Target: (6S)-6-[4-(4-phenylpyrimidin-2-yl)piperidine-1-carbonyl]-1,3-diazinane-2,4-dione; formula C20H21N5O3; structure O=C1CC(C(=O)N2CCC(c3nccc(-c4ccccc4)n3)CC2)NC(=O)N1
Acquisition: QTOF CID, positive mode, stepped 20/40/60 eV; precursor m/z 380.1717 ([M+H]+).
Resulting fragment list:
110.024, 0.10 = C5H4NO2+
157.077, 0.06 = C10H9N2+
183.092, 0.08 = C12H11N2+
194.085, 0.18 = C13H10N2+
195.092, 0.21 = C13H11N2+
197.108, 0.07 = C13H13N2+
207.093, 0.13 = C14H11N2+
208.100, 0.16 = C14H12N2+
209.108, 0.12 = C14H13N2+
221.108, 0.07 = C15H13N2+
223.124, 0.74 = C15H15N2+
238.135, 0.29 = C15H16N3+
240.150, 0.14 = C15H18N3+
320.140, 1.00 = C19H18N3O2+
363.146, 0.67 = C20H19N4O3+
380.172, 0.75 = C20H22N5O3+
